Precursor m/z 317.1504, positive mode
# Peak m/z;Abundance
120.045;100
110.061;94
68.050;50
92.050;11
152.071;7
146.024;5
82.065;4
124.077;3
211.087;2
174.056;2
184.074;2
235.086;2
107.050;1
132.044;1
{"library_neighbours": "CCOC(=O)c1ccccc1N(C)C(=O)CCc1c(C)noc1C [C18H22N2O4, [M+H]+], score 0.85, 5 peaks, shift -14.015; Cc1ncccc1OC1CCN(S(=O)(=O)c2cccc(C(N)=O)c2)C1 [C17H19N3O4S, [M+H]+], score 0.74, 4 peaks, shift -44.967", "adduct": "[M+H]+", "formula": "C17H20N2O4", "smiles": "Cc1noc(C)c1CCC(=O)Nc1ccccc1C(=O)OCC", "name": "ethyl 2-[3-(3,5-dimethyl-1,2-oxazol-4-yl)propanamido]benzoate", "instrument": "Bruker timsTOF Pro 2", "collision_energy": "40 eV", "ccs": "179.3"}
